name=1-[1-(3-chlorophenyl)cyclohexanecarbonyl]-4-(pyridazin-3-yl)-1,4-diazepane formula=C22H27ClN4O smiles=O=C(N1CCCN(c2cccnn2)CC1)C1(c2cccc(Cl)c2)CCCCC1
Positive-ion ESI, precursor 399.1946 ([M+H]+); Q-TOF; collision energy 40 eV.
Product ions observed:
(81.071 13)
(122.072 11)
(124.088 2)
(125.016 100)
(136.087 12)
(151.031 11)
(162.103 4)
(179.130 82)
(193.078 48)
(399.197 2)
Ion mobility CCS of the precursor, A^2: 186.0
